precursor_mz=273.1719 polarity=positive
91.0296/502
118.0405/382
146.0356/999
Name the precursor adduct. [M+H]+. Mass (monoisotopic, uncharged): 272.1637. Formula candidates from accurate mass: C12H21FN4O2 (-0.8 ppm), C7H22ClFN8 (+2.3 ppm), C13H25N2O2P (-2.7 ppm), C15H20N4O (+3.4 ppm), C8H17FN10 (+9.0 ppm); 11 CHNOPSFCl formulas within 10 ppm. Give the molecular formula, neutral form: C15H20N4O. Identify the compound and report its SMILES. CC(C)CC1CCN(C(=O)c2cc3ncccn3n2)C1. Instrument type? Bruker timsTOF Pro 2. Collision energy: 60 eV. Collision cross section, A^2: 164.0.
